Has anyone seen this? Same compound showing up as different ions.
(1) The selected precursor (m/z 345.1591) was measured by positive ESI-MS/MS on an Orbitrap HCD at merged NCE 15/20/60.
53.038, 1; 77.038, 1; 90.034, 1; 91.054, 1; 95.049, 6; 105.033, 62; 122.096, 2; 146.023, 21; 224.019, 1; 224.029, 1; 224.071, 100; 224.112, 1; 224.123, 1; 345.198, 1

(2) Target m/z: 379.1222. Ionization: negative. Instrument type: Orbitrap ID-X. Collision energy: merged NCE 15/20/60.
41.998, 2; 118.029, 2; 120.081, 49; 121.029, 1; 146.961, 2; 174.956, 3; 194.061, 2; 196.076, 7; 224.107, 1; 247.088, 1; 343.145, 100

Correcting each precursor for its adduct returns 344.1518 from 345.1591 as [M+H]+; 344.1528 from 379.1222 as [M+Cl]-.
- Which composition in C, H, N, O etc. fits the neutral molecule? C22H20N2O2
- Assigned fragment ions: from the [M+H]+ precursor, 224.071 C14H10NO2+; 146.023 C8H4NO2+; 105.033 C7H5O+
- Canonical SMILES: c1cccc(C(=O)Nc2ccccc2C(=O)Nc2c(C)cccc2C)c1
